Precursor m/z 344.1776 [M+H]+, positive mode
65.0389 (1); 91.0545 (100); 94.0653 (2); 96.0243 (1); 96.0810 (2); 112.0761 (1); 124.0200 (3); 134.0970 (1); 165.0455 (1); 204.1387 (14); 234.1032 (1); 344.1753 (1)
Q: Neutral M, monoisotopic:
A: 343.1696
Q: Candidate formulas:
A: C19H22FN3O2 (+2.1 ppm), C13H24F3N3O4 (-4.6 ppm), C11H27ClFN7S (-5.2 ppm), C9H26FN9S2 (-9.7 ppm); 46 CHNOPSFCl formulas within 10 ppm
Q: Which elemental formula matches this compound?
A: C19H22FN3O2
Q: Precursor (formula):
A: C19H23FN3O2+
Q: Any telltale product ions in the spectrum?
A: 91.0545 = benzyl/tropylium
Q: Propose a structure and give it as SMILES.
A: C(c1ccccc1)N1CCC(CO)C(NC(=O)c2ccc(F)cn2)C1
Q: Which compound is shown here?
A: N-[1-benzyl-4-(hydroxymethyl)piperidin-3-yl]-5-fluoropyridine-2-carboxamide
Q: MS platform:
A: Bruker timsTOF Pro 2
Q: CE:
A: 40 eV
Q: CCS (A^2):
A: 185.6
